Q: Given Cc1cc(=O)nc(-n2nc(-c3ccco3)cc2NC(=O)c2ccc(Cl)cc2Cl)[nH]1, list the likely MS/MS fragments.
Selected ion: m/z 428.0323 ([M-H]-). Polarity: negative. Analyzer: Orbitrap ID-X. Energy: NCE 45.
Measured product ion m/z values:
125.0349 100
174.0300 36
284.0224 15 C14H7ClN3O2-
319.9987 11
282.0623 11 C13H8N5O3-
41.9980 7 CNO-
343.0151 7
107.0244 7 C5H3N2O-
344.9940 5 C15H7Cl2N4O2-
349.0493 3
